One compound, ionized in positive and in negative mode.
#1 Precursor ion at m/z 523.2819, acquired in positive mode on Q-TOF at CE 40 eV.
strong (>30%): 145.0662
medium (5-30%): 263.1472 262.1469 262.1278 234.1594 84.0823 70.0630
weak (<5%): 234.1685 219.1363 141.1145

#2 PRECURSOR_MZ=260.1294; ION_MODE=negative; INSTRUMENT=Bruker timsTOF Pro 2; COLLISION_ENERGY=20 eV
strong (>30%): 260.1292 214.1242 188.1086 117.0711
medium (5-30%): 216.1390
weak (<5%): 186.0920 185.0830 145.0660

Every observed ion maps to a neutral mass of 261.1373 from 523.2819 as [2M+H]+, 261.1367 from 260.1294 as [M-H]-.
Q: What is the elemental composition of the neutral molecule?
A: C15H19NO3
Q: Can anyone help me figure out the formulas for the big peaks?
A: from the [M-H]- precursor, 216.1390 C14H18NO-; 214.1242 C14H16NO-; 188.1086 C12H14NO-; 185.0830 C12H11NO-; 117.0711 C9H9-
Q: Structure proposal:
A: CCN(C(=O)c1ccc2c(c1)CCC2)C(C)C(=O)O
